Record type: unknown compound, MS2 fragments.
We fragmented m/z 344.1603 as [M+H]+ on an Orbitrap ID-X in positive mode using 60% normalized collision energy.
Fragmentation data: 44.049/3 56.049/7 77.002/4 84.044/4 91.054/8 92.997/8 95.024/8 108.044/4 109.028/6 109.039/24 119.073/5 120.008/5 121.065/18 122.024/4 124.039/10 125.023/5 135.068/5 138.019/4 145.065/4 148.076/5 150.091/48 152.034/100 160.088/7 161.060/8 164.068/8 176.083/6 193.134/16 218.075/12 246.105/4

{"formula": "C18H21N3O4", "smiles": "COc1cccc(N2CCN(C(=O)c3c[nH]c(=O)cc3OC)CC2)c1"}
